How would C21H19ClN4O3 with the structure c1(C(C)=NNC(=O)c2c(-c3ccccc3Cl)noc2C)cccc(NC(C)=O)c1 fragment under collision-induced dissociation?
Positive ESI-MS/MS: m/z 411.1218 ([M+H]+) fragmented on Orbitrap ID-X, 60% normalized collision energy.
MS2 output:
strong (>30%): 178.0053 [C9H5ClNO+]
medium (5-30%): 65.0383 110.0597 134.0599 [C8H8NO+] 150.0104 [C8H5ClN+] 175.0866 [C10H11N2O+] 202.1331
